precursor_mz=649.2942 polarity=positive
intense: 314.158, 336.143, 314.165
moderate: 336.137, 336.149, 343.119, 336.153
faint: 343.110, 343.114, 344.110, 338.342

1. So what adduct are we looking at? [2M+Na]+
2. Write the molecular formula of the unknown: C16H19N5O2
3. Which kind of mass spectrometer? Bruker timsTOF Pro 2
4. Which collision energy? 20 eV
5. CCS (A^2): 261.8
